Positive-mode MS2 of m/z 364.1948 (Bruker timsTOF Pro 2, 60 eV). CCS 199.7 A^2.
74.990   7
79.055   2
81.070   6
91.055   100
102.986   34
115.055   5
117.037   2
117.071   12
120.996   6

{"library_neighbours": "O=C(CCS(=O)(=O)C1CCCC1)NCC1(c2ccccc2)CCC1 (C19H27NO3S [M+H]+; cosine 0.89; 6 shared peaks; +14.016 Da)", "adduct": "[M+H]+", "formula": "C20H29NO3S", "precursor_ion": "C20H30NO3S+", "diagnostic_ions": "91.055 = benzyl/tropylium", "groups": "amide; sulfone; benzene ring", "smiles": "C1CC(c2ccccc2)CCC1NC(=O)CCS(=O)(=O)C1CCCC1"}
